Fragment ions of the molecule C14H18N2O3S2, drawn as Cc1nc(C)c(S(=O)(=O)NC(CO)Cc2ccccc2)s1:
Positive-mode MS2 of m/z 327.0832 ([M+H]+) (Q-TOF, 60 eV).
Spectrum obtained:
70.9953 71
72.0029 49
73.0108 8
91.0544 41 C7H7+
103.0541 5 C8H7+
105.0710 3 C8H9+
112.0223 23 C5H6NS+
113.0295 100 C5H7NS+
115.0259 4
115.0540 2 C9H7+
117.0698 3 C9H9+
128.0161 4
175.9853 3
193.0107 48
